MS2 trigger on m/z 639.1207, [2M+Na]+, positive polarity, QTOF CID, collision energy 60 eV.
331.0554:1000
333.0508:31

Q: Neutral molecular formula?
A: C14H16N2O2S2
